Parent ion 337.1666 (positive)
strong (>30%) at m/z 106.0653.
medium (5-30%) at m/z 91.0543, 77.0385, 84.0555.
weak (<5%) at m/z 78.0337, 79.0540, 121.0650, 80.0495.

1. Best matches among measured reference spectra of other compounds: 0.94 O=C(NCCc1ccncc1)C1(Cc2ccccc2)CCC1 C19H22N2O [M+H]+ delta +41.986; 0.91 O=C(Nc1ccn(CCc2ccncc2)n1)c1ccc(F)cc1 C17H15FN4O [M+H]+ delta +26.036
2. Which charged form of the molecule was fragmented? [M+H]+
3. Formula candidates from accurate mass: C11H22ClFN8O (+1.2 ppm), C19H20N4O2 (+2.1 ppm), C16H26F2O3S (+6.7 ppm), C16H21F5N2 (-9.4 ppm); 44 CHNOPSFCl formulas within 10 ppm
4. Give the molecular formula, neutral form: C19H20N4O2
5. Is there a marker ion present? 91.0543 = benzyl/tropylium, 77.0385 = phenyl
6. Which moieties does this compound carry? amide, methoxy, benzene ring, pyridine, pyrazole
7. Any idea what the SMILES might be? c1cc(CCn2ccc(NC(=O)Cc3ccccc3OC)n2)ccn1
8. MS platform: Bruker timsTOF Pro 2
9. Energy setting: 60 eV
10. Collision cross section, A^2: 169.0
